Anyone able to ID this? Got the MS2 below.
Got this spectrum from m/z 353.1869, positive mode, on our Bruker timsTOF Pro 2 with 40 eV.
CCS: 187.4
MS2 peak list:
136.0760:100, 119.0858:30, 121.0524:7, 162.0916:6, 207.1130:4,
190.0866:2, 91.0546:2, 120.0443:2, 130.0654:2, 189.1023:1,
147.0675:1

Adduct [M+H]+ -> M = 353.1869 - 1.0073 = 352.1796 Da
Even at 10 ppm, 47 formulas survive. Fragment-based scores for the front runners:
C18H25FN2O4 -0.6 ppm, 99%
C21H24N2O3 +2.6 ppm, 99%
C15H25N6O2P +5.6 ppm, 100%
C18H28N2O3S -6.9 ppm, 99%
C14H21FN8O2 +7.0 ppm, 99%
Coverage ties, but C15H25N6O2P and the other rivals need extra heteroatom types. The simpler C21H24N2O3 is right (+2.6 ppm; RDBE 11).
Breaking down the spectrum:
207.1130 C11H15N2O2+, loss of C10H10O
162.0916 C10H12NO+, loss of C11H13NO2
136.0760 C8H10NO+, loss of C13H15NO2
121.0524 C7H7NO+, loss of C14H18NO2
119.0858 C9H11+, loss of C12H14N2O3
Fragment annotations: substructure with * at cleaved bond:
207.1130 *NC1CCN(c2ccccc2OC)C1=O
162.0916 *NC(=O)Cc1cc(C)ccc1C
136.0760 *CN(*)c1ccccc1OC
121.0524 *N(*)c1ccccc1OC
The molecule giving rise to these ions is COc1ccccc1N1CCC(NC(=O)Cc2cc(C)ccc2C)C1=O (C21H24N2O3).
